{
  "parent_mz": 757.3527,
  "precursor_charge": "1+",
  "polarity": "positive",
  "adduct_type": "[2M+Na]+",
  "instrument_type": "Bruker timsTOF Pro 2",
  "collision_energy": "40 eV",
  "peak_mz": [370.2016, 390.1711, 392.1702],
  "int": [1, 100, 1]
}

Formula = C20H22FN5O
